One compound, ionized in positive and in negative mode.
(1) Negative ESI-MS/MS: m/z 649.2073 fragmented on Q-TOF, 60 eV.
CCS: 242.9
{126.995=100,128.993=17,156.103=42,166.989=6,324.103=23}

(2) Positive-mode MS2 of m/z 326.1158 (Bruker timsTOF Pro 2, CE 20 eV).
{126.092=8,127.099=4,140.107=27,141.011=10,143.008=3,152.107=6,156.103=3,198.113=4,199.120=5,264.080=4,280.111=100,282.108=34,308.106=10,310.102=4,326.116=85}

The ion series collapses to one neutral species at 325.1073 from 649.2073 as [2M-H]-, 325.1085 from 326.1158 as [M+H]+.
1. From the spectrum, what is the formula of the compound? C16H20ClNO4
2. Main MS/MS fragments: from the [M+H]+ precursor, 308.106 C16H19ClNO3+, 280.111 C15H19ClNO2+, 141.011 C7H6ClO+, 140.107 C8H14NO+, 126.092 C7H12NO+
3. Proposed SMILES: O=C(O)CCC1CCCN(C(=O)COc2ccccc2Cl)C1
